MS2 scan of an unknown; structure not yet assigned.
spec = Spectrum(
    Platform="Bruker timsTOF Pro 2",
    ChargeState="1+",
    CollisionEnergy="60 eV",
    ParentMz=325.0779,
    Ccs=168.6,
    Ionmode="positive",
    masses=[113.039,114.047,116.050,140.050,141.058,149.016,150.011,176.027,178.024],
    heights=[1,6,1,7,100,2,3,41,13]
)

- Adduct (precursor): [M+H]+
- What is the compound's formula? C15H17ClN2O2S
- Translate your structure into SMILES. CC1CN(Cc2ccc(Cl)c3cccnc23)CCS1(=O)=O
